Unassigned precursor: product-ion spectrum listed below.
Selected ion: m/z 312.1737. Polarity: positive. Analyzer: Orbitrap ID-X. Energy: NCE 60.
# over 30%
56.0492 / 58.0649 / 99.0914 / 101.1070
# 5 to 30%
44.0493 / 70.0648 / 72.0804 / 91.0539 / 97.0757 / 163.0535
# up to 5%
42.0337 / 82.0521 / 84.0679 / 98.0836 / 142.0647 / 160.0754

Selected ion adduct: [M+H]+
Which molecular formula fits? C15H25N3O2S
Annotated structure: CCC(CNS(=O)(=O)N1CCN(C)CC1)c1ccccc1
